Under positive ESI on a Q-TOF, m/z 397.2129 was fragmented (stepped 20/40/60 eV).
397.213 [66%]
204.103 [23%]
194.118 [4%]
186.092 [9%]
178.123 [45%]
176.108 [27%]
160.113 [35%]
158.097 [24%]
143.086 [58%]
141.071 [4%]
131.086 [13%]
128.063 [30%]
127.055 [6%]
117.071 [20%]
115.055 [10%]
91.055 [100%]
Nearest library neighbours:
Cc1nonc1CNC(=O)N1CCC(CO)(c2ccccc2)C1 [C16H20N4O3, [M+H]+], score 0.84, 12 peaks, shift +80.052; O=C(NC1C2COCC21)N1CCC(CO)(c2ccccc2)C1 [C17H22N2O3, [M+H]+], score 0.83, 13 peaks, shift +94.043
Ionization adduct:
[M+H]+
Mass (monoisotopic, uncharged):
396.2049
Candidate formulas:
C10H27F3N8O5 (-0.1 ppm), C15H30ClFN6O3 (+1.1 ppm), C23H28N2O4 (+1.8 ppm), C13H26F6N6O (-4.1 ppm), C23H29ClN4 (-6.2 ppm); 76 CHNOPSFCl formulas within 10 ppm
Formula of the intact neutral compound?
C23H28N2O4
Marker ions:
91.055 = benzyl/tropylium
Rings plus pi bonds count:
11
Structure, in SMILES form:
O=C(O)CCC(Cc1ccccc1)NC(=O)N1CCC(CO)(c2ccccc2)C1
